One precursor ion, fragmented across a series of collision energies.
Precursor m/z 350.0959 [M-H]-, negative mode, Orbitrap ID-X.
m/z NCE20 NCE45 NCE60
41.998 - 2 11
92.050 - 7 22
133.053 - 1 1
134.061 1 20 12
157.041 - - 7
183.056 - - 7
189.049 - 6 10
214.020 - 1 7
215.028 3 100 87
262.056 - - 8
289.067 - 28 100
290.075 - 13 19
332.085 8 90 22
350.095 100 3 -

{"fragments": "332.085 C19H14N3OS-, 290.075 C17H12N3S-, 215.028 C11H7N2OS-, 189.049 C10H9N2S-, 134.061 C8H8NO-, 92.050 C6H6N-, 41.998 CNO-", "formula": "C19H17N3O2S", "class": "Anilides", "smiles": "CC(=O)Nc1ccc(C(=O)Nc2cc(-c3cccs3)ccc2N)cc1", "name": "4-(Acetylamino)-N-[2-amino-5-(2-thienyl)phenyl]benzamide"}
